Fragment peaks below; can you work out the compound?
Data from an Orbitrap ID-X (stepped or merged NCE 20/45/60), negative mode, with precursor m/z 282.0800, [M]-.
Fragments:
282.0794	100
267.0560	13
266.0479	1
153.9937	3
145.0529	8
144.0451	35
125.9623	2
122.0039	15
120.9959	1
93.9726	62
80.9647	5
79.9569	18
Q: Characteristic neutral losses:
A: CH3 (a methyl radical) to 267.0560
Q: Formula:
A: C13H16NO4S+
Q: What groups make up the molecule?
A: methoxy, sulfonic acid, benzene ring, pyridine
Q: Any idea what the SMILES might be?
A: COc1ccc2c(ccc[n+]2CCCS(=O)(=O)O)c1
